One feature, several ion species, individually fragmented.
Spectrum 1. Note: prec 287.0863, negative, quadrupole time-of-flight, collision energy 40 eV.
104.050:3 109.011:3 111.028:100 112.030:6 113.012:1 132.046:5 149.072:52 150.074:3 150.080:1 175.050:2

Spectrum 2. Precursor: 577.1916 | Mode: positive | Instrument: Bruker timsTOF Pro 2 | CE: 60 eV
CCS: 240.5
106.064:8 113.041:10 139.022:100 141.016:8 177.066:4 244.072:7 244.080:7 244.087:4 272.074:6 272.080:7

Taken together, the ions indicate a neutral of 288.0936 from 287.0863 as [M-H]-, 288.0922 from 577.1916 as [2M+H]+.
From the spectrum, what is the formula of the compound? C15H16N2O2S. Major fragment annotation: from the [2M+H]+ precursor, 272.074 C15H14NO2S+, 244.080 C14H14NOS+, 139.022 C7H7OS+, 113.041 C6H9S+, 106.064 C7H8N+. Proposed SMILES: Cc1cc(C(=O)Nc2ccc(CC(N)=O)cc2)c(C)s1.
